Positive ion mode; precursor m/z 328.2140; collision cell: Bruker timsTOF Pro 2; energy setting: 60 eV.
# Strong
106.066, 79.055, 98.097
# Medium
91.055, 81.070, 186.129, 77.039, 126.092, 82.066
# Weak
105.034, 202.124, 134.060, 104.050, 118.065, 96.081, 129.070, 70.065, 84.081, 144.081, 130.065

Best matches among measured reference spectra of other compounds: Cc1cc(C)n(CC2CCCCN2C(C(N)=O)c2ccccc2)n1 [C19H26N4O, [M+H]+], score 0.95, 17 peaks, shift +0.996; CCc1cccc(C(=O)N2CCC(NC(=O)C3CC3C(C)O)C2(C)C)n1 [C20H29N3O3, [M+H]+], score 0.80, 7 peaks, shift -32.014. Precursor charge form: [M+H]+. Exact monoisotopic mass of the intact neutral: 327.2059. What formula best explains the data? C18H25N5O. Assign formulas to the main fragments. 106.066 C7H8N+, 98.097 C6H12N+, 91.055 C7H7+, 81.070 C6H9+, 79.055 C6H7+. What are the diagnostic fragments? 91.055 = benzyl/tropylium; 77.039 = phenyl. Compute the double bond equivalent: 9. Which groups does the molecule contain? amide; tertiary amine; benzene ring; piperidine. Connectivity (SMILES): Cc1nc(C)n(CC2CCCCN2C(C(N)=O)c2ccccc2)n1. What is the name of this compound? 2-{2-[(3,5-dimethyl-1H-1,2,4-triazol-1-yl)methyl]piperidin-1-yl}-2-phenylacetamide.
